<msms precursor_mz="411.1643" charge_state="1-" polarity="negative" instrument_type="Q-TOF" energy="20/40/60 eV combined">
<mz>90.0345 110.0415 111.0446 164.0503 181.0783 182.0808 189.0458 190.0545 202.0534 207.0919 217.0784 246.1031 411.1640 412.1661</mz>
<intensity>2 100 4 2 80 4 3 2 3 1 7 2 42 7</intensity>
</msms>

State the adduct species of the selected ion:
[M-H]-
Which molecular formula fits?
C22H22F2N4O2
Structure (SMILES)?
O=C(CCN1CCCC(c2nc(-c3ccc(F)cc3)no2)C1)Nc1cccc(F)c1
